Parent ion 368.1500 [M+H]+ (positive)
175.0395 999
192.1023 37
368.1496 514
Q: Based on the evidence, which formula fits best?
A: C21H21NO5
Q: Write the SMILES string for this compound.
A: COc1cccc(C2CN(Cc3ccc4oc(C(=O)O)cc4c3)CCO2)c1
Q: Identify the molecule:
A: 5-{[2-(3-methoxyphenyl)morpholin-4-yl]methyl}-1-benzofuran-2-carboxylic acid
Q: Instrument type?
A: Bruker timsTOF Pro 2
Q: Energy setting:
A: 20 eV
Q: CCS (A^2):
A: 197.8
